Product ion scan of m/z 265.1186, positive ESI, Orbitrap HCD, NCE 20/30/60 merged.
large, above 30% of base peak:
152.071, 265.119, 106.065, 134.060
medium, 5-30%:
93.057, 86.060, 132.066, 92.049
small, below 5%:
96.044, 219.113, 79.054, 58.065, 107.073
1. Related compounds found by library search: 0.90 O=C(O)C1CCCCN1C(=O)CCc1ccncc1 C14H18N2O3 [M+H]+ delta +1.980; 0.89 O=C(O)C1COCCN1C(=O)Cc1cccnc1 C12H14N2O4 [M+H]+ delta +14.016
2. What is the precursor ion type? [M+H]+
3. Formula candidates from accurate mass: C13H22ClFS (-0.6 ppm), C13H16N2O4 (+1.2 ppm), C10H17FN2O5 (-3.1 ppm), C8H17ClN6O2 (+4.4 ppm); 7 CHNOPSFCl formulas within 5 ppm
4. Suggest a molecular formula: C13H16N2O4
5. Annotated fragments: 152.071 C8H10NO2+, 134.060 C8H8NO+, 106.065 C7H8N+, 93.057 C6H7N+, 86.060 C4H8NO+
6. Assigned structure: O=C(O)C1COCCN1C(=O)CCc1cccnc1
